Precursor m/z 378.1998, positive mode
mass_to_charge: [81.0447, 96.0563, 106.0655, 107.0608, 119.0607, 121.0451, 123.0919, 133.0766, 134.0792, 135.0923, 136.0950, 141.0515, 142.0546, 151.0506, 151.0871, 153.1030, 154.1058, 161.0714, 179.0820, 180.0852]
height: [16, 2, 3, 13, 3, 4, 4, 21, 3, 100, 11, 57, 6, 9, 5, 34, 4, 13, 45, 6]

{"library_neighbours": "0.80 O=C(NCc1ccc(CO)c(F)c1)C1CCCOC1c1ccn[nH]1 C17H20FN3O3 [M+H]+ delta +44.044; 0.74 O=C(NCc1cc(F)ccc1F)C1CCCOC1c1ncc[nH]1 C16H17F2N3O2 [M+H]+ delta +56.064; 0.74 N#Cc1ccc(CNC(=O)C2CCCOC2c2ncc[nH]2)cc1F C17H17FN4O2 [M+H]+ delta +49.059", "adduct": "[M+H]+", "candidate_formulas": "C12H27ClF3N7O (+2.0 ppm), C20H25F2N3O2 (+2.8 ppm), C12H29F2N5O4S (+4.5 ppm), C20H31N3S2 (-9.1 ppm); 59 CHNOPSFCl formulas within 10 ppm", "formula": "C20H25F2N3O2", "fragments": "179.0820 C9H11N2O2+, 141.0515 C8H7F2+, 81.0447 C4H5N2+", "smiles": "CC(NC(=O)C1CCCOC1c1ccnn1C(C)C)c1ccc(F)cc1F", "instrument": "Bruker timsTOF Pro 2", "collision_energy": "40 eV", "ccs": "189.7"}
